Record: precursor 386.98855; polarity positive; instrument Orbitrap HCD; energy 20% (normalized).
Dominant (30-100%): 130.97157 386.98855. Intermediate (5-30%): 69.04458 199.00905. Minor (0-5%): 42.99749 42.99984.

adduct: [M+H]+
neutral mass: 385.9814
formula: C16H13Cl3N2OS
fragments: 130.97157 C5H4ClS+; 69.04458 C3H5N2+
rdbe: 10
class: Benzene and substituted derivatives / Benzylethers
groups: benzene ring, thiophene, imidazole, aryl chloride
smiles: Clc1ccc(C(Cn2ccnc2)OCc2ccsc2Cl)c(Cl)c1
name: Tioconazole
